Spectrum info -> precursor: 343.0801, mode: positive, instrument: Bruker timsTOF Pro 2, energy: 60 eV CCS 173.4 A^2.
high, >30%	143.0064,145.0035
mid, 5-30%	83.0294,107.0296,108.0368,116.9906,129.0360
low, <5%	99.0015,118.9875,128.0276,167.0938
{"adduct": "[M+H]+", "formula": "C14H16ClFN4OS", "name": "2-(3-{[(5-chloro-2-fluorophenyl)methyl]sulfanyl}-5-methyl-4H-1,2,4-triazol-4-yl)-N,N-dimethylacetamide", "smiles": "Cc1nnc(SCc2cc(Cl)ccc2F)n1CC(=O)N(C)C"}
